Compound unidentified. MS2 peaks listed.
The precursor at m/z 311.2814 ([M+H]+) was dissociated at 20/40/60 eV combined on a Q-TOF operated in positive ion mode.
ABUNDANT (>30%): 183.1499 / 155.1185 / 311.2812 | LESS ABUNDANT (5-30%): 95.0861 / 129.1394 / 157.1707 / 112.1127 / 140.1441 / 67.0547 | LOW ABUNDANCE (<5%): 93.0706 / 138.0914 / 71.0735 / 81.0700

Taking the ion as [M+H]+, the neutral mass is 311.2814 - 1.0073 = 310.2741 Da.
Note: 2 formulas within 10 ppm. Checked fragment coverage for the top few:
C17H34N4O +2.8 ppm, 99%
C10H31FN10 +7.7 ppm, 17%
Top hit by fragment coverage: C17H34N4O [+2.8 ppm, RDBE 3]
Main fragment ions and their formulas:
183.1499 C10H19N2O+, loss of C7H16N2
157.1707 C9H21N2+, loss of C8H14N2O
155.1185 C8H15N2O+, loss of C9H20N2
140.1441 C9H18N+, loss of C8H17N3O
129.1394 C7H17N2+, loss of C10H18N2O
112.1127 C7H14N+, loss of C10H21N3O
95.0861 C7H11+, loss of C10H24N4O
Substructure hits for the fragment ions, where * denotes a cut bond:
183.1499 *C(=O)NCC1(CN(C)C)CCCC1
157.1707 *NCC1(CN(C)C)CCCC1
155.1185 *C(=O)NC1CCC(N(C)C)C1
140.1441 *CC1(CN(C)C)CCCC1
Formula C17H34N4O - structure CN(C)CC1(CNC(=O)NC2CCC(N(C)C)C2)CCCC1.
